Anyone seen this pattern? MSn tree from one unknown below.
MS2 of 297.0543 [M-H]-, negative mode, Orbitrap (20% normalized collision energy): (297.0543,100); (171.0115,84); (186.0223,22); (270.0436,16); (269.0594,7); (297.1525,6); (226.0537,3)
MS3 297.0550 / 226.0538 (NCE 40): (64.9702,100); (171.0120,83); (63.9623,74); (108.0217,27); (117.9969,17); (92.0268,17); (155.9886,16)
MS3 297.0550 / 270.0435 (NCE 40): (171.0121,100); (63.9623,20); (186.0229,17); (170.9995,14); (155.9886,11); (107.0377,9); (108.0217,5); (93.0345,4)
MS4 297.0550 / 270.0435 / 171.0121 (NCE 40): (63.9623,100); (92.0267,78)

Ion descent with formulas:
C12H13N2O5S-, minus C2HNO2 gives C10H12NO3S-
C12H13N2O5S-, minus CHN gives C11H12NO5S-, minus C4H5NO2 gives C7H7O3S-
Question: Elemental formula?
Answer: C12H14N2O5S
Question: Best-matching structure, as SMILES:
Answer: COc1ccc(S(=O)(=O)NC2CCC(=O)NC2=O)cc1
